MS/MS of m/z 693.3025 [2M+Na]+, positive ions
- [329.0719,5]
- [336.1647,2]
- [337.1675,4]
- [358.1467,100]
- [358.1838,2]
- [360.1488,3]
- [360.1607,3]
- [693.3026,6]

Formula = C13H20F3N5O2
Precursor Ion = C26H40F6N10NaO4+
Instrument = Bruker timsTOF Pro 2
Collision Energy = 20 eV
Ccs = 238.1
